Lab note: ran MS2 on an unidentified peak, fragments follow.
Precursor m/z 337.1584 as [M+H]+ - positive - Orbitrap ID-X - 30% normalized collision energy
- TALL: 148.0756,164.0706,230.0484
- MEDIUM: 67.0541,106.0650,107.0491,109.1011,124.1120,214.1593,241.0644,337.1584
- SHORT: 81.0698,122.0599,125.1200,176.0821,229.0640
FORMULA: C17H24N2O3S
GROUPS: amide, sulfonamide, benzene ring
SMILES: CC(=O)NCc1ccc(S(=O)(=O)N2CC3(CCCCC3)C2)cc1
